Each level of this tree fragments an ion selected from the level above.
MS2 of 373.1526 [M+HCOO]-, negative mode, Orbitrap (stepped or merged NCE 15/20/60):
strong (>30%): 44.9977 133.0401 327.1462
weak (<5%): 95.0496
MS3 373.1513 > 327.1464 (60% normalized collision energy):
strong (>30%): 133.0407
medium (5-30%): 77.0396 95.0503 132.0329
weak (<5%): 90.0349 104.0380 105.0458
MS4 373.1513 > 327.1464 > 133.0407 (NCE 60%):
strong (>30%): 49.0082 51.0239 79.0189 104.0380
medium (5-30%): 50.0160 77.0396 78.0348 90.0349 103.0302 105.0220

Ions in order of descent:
C18H21N4O5- -(CH2O2)-> C17H19N4O3- -(C10H14N2O2)-> C7H5N2O-
{"formula": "C17H20N4O3", "smiles": "c1(C)onc(C)c1CCC(=O)NCCn1cc(-c2ccco2)cn1"}
